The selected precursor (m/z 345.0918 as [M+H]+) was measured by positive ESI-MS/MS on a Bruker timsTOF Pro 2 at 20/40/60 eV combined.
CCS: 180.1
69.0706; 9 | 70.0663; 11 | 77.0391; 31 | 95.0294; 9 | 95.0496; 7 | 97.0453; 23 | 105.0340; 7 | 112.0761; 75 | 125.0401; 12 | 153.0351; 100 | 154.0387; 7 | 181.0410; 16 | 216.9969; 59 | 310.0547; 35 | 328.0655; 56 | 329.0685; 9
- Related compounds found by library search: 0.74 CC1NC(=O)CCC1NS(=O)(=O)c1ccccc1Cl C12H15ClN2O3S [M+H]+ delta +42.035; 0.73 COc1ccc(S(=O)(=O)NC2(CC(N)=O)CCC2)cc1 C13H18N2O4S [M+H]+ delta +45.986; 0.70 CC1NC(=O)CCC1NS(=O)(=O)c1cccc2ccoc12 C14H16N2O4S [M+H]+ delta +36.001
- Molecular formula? C14H17FN2O5S
- Fragmentation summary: 328.0655 C14H15FNO5S+, 310.0547 C14H13FNO4S+, 216.9969 C8H6FO4S+, 153.0351 C8H6FO2+, 125.0401 C7H6FO+, 112.0761 C6H10NO+, 97.0453 C6H6F+, 77.0391 C6H5+
- Write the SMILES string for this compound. Cc1cc(S(=O)(=O)NCC2(CC(N)=O)CC2)cc(C(=O)O)c1F
